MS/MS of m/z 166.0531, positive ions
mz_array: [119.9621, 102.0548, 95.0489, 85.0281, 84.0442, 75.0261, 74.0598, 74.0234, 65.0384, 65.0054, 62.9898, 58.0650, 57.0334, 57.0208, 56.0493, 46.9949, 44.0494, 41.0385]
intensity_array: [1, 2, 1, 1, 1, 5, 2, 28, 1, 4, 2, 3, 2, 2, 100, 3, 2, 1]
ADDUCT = [M+H]+
FORMULA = C5H11NO3S
FRAGMENTS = 75.0261 C3H7S+; 74.0234 C2H4NO2+; 65.0054 CH5OS+; 56.0493 C3H6N+; 46.9949 CH3S+
RDBE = 1
CLASS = Carboxylic acids and derivatives / Amino acids, peptides, and analogues
NP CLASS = Amino acids and Peptides; Small peptides; Aminoacids
SMILES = C[S+]([O-])CCC(N)C(=O)O
INSTRUMENT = Orbitrap ID-X
COLLISION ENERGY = NCE 60
